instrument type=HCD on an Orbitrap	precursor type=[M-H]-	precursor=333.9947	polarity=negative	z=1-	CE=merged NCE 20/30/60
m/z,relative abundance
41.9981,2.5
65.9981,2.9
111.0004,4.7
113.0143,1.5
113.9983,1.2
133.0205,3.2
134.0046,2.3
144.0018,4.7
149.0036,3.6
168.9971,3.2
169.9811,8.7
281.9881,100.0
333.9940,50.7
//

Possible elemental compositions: C13H3F6NO3 (+0.8 ppm), C8H5Cl2F2N9 (+2.0 ppm), C15H8Cl2FN3O (-2.6 ppm), C11H11FNO6PS (-2.7 ppm); 45 CHNOPSFCl formulas within 5 ppm
Give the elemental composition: C15H8Cl2FN3O
Determine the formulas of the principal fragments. 149.0036 C8H4ClN-, 144.0018 C6H4ClFN-, 111.0004 C6H4Cl-
How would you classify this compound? Benzenoids > Benzene and substituted derivatives > Phenylhydrazines
Q: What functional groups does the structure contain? ketone; aniline nitrogen; nitrile; benzene ring; aryl fluoride; aryl chloride
Report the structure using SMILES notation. N#CC(=NNc1ccc(F)c(Cl)c1)C(=O)c1ccc(Cl)cc1
Which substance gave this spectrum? SC99
